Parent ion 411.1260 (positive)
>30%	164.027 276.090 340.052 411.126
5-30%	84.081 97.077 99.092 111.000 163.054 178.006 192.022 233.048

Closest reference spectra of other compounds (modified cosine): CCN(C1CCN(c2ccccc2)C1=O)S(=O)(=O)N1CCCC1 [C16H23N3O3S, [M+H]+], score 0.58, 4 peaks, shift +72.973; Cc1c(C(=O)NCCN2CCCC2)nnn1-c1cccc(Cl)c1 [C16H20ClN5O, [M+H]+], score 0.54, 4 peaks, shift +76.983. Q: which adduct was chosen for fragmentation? [M+H]+. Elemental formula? C18H23ClN4O3S. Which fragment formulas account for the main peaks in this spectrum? 340.052 C14H15ClN3O3S+; 276.090 C14H15ClN3O+; 164.027 C9H7ClN+. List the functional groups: tertiary amine, sulfonamide, benzene ring, piperazine, pyrrolidine, aryl chloride. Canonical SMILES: O=S(=O)(N1CCCC1)N1CCN(Cc2cc(-c3ccc(Cl)cc3)no2)CC1. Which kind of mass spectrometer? Bruker timsTOF Pro 2. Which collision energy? stepped 20/40/60 eV. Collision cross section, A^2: 202.6.
